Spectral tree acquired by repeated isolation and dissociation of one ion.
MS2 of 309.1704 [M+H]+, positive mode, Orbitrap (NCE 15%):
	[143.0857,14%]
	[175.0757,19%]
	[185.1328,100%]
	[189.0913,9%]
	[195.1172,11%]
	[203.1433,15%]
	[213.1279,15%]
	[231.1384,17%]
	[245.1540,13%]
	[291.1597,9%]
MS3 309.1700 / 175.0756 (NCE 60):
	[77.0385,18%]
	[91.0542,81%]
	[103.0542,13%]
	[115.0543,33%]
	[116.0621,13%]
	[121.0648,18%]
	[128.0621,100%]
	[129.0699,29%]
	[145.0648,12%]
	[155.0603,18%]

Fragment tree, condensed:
C17H25O5+, minus C6H14O3 gives C11H11O2+
- Molecular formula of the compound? C17H24O5
- Class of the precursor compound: Terpene lactones
- State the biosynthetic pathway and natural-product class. Terpenoids / Sesquiterpenoids / Germacrane sesquiterpenoids
- What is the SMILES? C=C1C(=O)OC2CC(C)=C(C(C)CCCOC(C)=O)C(O)C12
- Name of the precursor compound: Inulicin
